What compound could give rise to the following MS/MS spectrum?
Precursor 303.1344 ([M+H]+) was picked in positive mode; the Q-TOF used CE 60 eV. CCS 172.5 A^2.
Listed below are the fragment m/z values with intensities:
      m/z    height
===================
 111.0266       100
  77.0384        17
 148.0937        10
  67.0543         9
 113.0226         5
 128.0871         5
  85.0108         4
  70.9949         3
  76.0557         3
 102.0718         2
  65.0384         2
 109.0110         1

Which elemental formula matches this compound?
C14H20F2N2OS
In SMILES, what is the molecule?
Cc1ccsc1CNC(=O)CN1CCC(F)(F)C(C)C1
